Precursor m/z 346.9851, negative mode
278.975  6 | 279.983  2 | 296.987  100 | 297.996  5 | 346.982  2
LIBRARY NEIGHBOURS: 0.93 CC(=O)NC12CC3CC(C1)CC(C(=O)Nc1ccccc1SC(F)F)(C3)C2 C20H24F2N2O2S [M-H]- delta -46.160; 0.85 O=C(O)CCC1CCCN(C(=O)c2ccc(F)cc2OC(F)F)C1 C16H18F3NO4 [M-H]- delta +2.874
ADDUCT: [M-H]-
FORMULA: C12H11BrF2N2O3
SMILES: NC(=O)C1(NC(=O)c2ccc(Br)cc2OC(F)F)CC1
INSTRUMENT: Bruker timsTOF Pro 2
COLLISION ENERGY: 20 eV
CCS: 171.5
